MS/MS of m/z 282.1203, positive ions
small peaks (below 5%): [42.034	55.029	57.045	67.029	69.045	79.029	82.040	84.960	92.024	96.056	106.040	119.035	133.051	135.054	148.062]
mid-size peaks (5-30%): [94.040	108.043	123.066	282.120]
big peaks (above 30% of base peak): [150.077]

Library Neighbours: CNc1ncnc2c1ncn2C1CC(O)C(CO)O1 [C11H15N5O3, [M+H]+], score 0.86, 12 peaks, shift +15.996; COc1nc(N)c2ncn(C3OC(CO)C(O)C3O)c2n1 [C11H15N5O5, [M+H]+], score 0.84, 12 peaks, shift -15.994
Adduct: [M+H]+
Formula: C11H15N5O4
Precursor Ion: C11H16N5O4+
Fragments: 150.077 C6H8N5+; 133.051 C6H5N4+; 119.035 C5H3N4+
Smiles: CNc1ncnc2c1ncn2C1OC(CO)C(O)C1O
Name: N6-Methyladenosine
Instrument: Orbitrap ID-X, MSn scans merged into one pseudo-MS2
Collision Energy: merged NCE 20/30/40/60
